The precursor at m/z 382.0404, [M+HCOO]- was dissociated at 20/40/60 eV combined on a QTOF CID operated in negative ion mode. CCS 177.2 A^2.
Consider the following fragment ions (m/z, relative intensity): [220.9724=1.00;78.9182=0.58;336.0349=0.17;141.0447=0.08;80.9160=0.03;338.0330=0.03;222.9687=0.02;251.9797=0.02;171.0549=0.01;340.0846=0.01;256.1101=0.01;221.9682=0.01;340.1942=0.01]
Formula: C14H16BrN3O2
Smiles: CC1OCCN(Cc2ccc(C#N)cc2Br)C1C(N)=O
